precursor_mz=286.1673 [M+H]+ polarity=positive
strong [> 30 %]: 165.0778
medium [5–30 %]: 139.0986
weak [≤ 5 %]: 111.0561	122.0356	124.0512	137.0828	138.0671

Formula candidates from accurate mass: C12H20FN5O2 (-0.3 ppm), C15H19N5O (+3.7 ppm), C12H23N5OS (-8.1 ppm); 14 CHNOPSFCl formulas within 10 ppm
Based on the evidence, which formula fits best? C15H19N5O
Annotated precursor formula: C15H20N5O+
Fragment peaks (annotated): 165.0778 C7H9N4O+; 139.0986 C6H11N4+; 124.0512 C5H6N3O+
How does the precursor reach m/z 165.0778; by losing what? C8H11N
Structure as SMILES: CC(NC(=O)Nc1cncnc1N(C)C)c1ccccc1
Instrument: Bruker timsTOF Pro 2
CE: 40 eV
